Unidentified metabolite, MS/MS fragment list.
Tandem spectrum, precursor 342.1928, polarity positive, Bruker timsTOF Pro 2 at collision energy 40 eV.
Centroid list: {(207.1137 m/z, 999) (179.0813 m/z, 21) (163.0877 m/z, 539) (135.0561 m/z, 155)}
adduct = [M+H]+
neutral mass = 341.1852
precursor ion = C18H24N5O2+
formula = C18H23N5O2
rdbe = 10
groups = amide; pyrazole; pyrimidine
smiles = C1CN(C(=O)c2nn(CC)c3c2CC(C)OC3C)Cc2cncnc21
